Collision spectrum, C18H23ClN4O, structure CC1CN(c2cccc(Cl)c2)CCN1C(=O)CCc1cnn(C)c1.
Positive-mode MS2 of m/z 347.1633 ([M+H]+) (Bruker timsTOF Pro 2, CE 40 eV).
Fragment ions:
mz 95.061 abund 100 <C5H7N2+>
mz 119.073 abund 4 <C8H9N+>
mz 154.042 abund 15 <C8H9ClN+>
mz 166.042 abund 4 <C9H9ClN+>
mz 168.058 abund 51 <C9H11ClN+>
mz 194.072 abund 14
mz 209.085 abund 7 <C11H14ClN2+>
mz 211.100 abund 78 <C11H16ClN2+>
Collision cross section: 173.2
